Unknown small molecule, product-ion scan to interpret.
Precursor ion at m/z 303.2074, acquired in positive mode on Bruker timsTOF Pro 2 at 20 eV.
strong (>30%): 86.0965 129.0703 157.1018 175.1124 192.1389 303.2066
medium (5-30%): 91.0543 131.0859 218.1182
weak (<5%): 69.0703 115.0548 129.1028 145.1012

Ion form [M+H]+; neutral M computed as 303.2074 - 1.0073 = 302.2001.
Considering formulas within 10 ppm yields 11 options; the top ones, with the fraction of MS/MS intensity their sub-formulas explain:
C18H26N2O2 +2.3 ppm, 100%
C8H24F2N8O2 +3.6 ppm, 63%
C13H27ClN6 +5.1 ppm, 50%
C11H23FN8O +7.4 ppm, 73%
Top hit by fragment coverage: C18H26N2O2 [+2.3 ppm, RDBE 7]
Going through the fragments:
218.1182 C13H16NO2+, loss of C5H11N
192.1389 C12H18NO+, loss of C6H9NO
175.1124 C12H15O+, loss of C6H12N2O
157.1018 C12H13+, loss of C6H14N2O2
131.0859 C10H11+, loss of C8H16N2O2
129.0703 C10H9+, loss of C8H18N2O2
86.0965 C5H12N+, loss of C13H15NO2
The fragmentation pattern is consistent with N(CC1(c2ccccc2)CCOCC1)C(=O)NCC1CCC1, formula C18H26N2O2.
